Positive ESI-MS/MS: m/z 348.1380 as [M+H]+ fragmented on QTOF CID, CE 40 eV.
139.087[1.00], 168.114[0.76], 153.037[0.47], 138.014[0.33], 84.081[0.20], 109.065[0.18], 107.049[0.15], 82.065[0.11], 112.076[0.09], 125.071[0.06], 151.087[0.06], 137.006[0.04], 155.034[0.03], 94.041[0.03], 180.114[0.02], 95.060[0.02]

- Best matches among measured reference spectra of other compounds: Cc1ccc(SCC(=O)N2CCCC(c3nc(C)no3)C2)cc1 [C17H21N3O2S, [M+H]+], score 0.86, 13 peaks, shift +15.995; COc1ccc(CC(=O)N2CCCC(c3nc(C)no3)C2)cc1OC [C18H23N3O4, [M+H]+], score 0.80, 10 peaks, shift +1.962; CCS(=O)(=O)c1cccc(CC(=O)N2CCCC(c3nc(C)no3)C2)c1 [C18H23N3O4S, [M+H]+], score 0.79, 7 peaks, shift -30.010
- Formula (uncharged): C17H21N3O3S
- Translate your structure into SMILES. COc1cccc(SCC(=O)N2CCCC(c3nc(C)no3)C2)c1
